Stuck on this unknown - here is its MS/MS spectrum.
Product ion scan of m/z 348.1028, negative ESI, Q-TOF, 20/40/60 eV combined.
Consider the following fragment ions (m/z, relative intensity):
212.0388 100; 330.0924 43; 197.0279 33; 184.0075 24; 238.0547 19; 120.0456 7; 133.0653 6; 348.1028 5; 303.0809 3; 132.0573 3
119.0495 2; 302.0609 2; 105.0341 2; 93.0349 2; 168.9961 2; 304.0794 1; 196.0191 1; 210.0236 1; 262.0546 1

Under [M-H]-, neutral M equals 348.1028 + 1.0073 = 349.1101 Da.
Elemental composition C16H19N3O4S (+1.3 ppm, RDBE 9), picked from 85 formulas within 10 ppm.
Fragment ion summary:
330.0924 C16H16N3O3S-, loss of water (H2O)
238.0547 C11H12NO3S-, loss of C5H6N2O
212.0388 C9H10NO3S-, loss of C7H8N2O
197.0279 C9H9O3S-, loss of C7H9N3O
184.0075 C7H6NO3S-, loss of C9H12N2O
Suggested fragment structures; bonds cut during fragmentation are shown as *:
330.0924 *C1CC(NS(=O)(=O)c2ccc3c(c2)CCCO3)C1n1cccn1
238.0547 *CC(*)NS(=O)(=O)c1ccc2c(c1)CCCO2
212.0388 *NS(=O)(=O)c1ccc2c(c1)CCCO2
197.0279 *S(=O)(=O)c1ccc2c(c1)CCCO2
Answer: C16H19N3O4S, C1(n2cccn2)C(O)CC1NS(=O)(=O)c1ccc2c(c1)CCCO2
